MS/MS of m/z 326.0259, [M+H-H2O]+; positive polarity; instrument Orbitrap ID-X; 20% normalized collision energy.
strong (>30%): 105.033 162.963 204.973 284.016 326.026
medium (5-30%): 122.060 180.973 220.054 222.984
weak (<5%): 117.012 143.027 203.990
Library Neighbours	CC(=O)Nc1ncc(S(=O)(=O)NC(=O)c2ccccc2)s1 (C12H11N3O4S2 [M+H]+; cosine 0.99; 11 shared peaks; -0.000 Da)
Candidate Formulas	C12H8ClF2N5O3 (+2.4 ppm), C17H11Cl2N3O (+3.7 ppm), C16H11ClN3O2P (+4.2 ppm), C11H16F2NO3PS2 (+4.3 ppm), C7H9Cl2F2N9O (+4.9 ppm); 53 CHNOPSFCl formulas within 5 ppm
Formula	C17H11Cl2N3O
